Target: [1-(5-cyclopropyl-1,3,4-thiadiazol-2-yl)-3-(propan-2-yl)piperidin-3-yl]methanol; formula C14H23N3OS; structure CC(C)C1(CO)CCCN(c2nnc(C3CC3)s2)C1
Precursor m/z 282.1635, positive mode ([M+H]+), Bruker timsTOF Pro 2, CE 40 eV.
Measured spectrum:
282.164 (64, C14H24N3OS+), 264.153 (48, C14H22N3S+), 236.122 (21, C12H18N3S+), 222.106 (45, C11H16N3S+), 208.091 (20, C10H14N3S+), 194.075 (35, C9H12N3S+), 180.059 (35, C8H10N3S+), 168.060 (32, C7H10N3S+), 154.044 (100, C6H8N3S+), 142.044 (42, C5H8N3S+), 125.017 (78, C5H5N2S+), 81.070 (59, C6H9+)
Ion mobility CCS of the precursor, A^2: 164.2
